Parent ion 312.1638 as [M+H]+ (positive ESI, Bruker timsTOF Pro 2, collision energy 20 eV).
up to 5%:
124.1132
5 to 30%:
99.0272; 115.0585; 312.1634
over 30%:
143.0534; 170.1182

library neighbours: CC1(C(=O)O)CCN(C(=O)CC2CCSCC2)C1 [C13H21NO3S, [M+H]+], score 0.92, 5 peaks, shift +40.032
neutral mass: 311.1555
formula: C16H25NO3S
fragments: 170.1182 C9H16NO2+; 143.0534 C7H11OS+; 99.0272 C5H7S+
groups: carboxylic acid, amide, thioether, pyrrolidine
smiles: O=C(O)C1CC2CCCCC2N1C(=O)CC1CCSCC1
